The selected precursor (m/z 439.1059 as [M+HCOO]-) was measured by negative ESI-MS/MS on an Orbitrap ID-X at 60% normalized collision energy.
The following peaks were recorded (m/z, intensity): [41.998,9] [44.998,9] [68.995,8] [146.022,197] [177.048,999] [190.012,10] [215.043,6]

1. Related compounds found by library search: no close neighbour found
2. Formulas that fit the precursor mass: C18H17F3N4OS (+0.5 ppm), C10H21F2N4O8P (+3.0 ppm), C14H19N8O2PS (-3.1 ppm); 93 CHNOPSFCl formulas within 5 ppm
3. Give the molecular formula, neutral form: C18H17F3N4OS
4. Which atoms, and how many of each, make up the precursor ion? C19H18F3N4O3S-
5. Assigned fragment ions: 146.022 C6H3F3N-
6. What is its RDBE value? 11
7. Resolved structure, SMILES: Cc1nn(CCNC(=O)c2ccc(C(F)(F)F)nc2)c(C)c1-c1ccsc1
